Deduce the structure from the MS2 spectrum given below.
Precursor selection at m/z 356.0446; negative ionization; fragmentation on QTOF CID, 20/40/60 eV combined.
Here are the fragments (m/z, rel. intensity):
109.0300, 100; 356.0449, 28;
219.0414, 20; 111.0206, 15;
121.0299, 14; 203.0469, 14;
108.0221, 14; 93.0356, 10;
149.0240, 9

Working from [M-H]-: M = 356.0446 + 1.0073 = 357.0519 Da.
Of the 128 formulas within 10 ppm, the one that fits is C17H12ClN3O4 (+0.7 ppm, RDBE 13).
Going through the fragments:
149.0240 C8H5O3-, loss of C9H6ClN3O
121.0299 C7H5O2-, loss of C10H6ClN3O2
109.0300 C6H5O2-, loss of C11H6ClN3O2
93.0356 C6H5O-, loss of C11H6ClN3O3
This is N-[4-(4-chlorophenyl)-1,2,5-oxadiazol-3-yl]-2,3-dihydro-1,4-benzodioxine-2-carboxamide (C17H12ClN3O4): O=C(Nc1nonc1-c1ccc(Cl)cc1)C1COc2ccccc2O1
